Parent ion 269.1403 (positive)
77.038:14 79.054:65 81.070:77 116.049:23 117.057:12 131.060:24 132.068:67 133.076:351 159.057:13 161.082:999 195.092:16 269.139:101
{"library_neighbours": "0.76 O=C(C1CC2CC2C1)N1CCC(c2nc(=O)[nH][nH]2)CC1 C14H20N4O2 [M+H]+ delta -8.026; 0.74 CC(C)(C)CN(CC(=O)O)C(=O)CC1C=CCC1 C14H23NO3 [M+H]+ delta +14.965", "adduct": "[M+H]+", "formula": "C15H16N4O", "precursor_ion": "C15H17N4O+", "smiles": "C#CCCCCC(=O)Nc1ccccc1-n1ccnn1", "instrument": "Bruker timsTOF Pro 2", "collision_energy": "20 eV", "ccs": "157.0"}
